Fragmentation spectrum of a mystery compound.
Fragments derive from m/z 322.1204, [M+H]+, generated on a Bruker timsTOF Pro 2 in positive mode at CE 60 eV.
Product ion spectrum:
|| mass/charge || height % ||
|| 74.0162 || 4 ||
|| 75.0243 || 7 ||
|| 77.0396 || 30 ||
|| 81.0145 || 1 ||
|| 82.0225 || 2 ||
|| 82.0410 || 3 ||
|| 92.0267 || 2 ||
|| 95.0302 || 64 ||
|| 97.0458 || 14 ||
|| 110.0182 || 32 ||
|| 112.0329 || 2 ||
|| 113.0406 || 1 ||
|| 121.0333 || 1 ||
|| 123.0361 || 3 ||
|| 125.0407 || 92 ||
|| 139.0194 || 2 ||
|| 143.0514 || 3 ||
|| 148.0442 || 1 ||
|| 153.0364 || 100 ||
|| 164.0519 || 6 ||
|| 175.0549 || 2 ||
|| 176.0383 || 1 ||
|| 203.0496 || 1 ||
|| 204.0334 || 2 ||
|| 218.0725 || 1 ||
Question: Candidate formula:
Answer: C15H16FN3O4
Question: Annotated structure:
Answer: COc1cc(C(=O)Nc2cnn(C(C)(C)C(=O)O)c2)ccc1F
